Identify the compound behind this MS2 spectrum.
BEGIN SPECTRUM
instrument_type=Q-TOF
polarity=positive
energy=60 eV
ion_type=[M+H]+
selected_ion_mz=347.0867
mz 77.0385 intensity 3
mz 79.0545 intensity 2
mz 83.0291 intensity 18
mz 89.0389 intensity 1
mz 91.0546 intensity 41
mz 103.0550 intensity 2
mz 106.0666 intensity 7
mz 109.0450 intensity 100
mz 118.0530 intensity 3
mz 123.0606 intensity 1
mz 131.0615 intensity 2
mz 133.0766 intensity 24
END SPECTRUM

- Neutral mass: 346.0787
- Elemental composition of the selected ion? C17H16FN2O3S+
- Base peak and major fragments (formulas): 118.0530 C7H6N2+; 109.0450 C7H6F+; 91.0546 C7H7+
- Identify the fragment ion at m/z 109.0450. C7H6F+
- Interpret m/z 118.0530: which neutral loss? C10H10FO3S
- What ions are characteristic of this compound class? 109.0450 = fluorobenzyl, 91.0546 = benzyl/tropylium, 77.0385 = phenyl
- Neutral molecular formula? C17H15FN2O3S
- Degree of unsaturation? 11
- Groups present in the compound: benzene ring; aryl fluoride
- Translate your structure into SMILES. Cc1ccc(-c2noc(CS(=O)(=O)Cc3cccc(F)c3)n2)cc1
